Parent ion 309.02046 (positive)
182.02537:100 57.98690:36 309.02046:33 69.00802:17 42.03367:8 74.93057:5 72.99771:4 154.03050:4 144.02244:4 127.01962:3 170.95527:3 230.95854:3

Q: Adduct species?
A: [M+H]+
Q: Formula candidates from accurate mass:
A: C12H9ClN4O2S (-0.9 ppm), C8H7F3N6S2 (+2.0 ppm), C12H6ClF5N2 (-2.5 ppm), C7H9ClF4N4OS (+3.3 ppm); 45 CHNOPSFCl formulas within 5 ppm
Q: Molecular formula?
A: C12H9ClN4O2S
Q: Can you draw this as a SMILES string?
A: Cc1nnc2sc(COc3ccccc3Cl)nn2c1=O
Q: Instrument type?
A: Orbitrap ID-X
Q: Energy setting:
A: merged NCE 20/30/60
